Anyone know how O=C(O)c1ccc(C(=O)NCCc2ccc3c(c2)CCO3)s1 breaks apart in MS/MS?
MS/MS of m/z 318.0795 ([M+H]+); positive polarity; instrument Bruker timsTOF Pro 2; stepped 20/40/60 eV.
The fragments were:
* '77.039' '2'
* '82.996' '2'
* '91.054' '16'
* '103.055' '2'
* '107.050' '8'
* '110.990' '6'
* '117.070' '4'
* '119.086' '8'
* '127.055' '4'
* '128.063' '8'
* '131.050' '2'
* '132.058' '6'
* '147.081' '100'
* '154.980' '16'
* '318.080' '4'
